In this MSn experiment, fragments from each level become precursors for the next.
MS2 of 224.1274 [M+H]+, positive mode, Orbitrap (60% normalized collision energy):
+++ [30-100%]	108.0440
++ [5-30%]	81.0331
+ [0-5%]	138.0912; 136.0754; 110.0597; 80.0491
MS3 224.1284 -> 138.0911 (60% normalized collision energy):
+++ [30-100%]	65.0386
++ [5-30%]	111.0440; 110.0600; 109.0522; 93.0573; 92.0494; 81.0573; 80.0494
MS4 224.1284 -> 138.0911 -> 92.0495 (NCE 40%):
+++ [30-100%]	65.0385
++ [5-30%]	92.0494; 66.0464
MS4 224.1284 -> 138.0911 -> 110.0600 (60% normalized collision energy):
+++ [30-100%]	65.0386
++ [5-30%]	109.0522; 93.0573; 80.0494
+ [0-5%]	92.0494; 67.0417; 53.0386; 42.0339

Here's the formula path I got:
C12H18NO3+ -(C4H6O2)-> C8H12NO+ -(C2H6O)-> C6H6N+
C12H18NO3+ -(C4H6O2)-> C8H12NO+ -(C2H4)-> C6H8NO+
1. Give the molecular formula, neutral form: C12H17NO3
2. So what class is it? Benzene and substituted derivatives / Anilides
3. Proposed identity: Bucetin
4. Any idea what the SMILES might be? CCOc1ccc(NC(=O)CC(C)O)cc1
